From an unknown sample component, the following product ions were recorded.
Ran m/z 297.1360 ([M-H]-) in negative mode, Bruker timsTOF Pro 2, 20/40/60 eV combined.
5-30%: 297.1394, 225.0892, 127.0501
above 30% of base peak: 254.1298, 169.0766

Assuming [M-H]-, what neutral mass results? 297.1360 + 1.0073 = 298.1433 Da.
27 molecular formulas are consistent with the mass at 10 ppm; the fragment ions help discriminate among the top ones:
C16H18N4O2 +1.0 ppm, 100%
C8H22N6O4S +3.2 ppm, 100%
C9H15FN10O +6.2 ppm, 100%
C10H23ClN4O4 +8.4 ppm, 90%
C9H23N4O5P +9.0 ppm, 100%
Tied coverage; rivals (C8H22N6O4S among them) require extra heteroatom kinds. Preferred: C16H18N4O2, +1.0 ppm, RDBE 10.
Sub-formulas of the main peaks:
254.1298 C15H16N3O-, loss of isocyanic acid (CHNO)
169.0766 C11H9N2-, loss of C5H8N2O2
127.0501 C5H7N2O2-, loss of C11H10N2
Fragment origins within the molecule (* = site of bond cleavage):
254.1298 *CN(CC)C(=O)c1cnc(-c2ccccc2)nc1C
169.0766 *c1cnc(-c2ccccc2)nc1C
127.0501 *C(=O)N(CC)CC(N)=O
Best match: CCN(CC(N)=O)C(=O)c1cnc(-c2ccccc2)nc1C [C16H18N4O2]
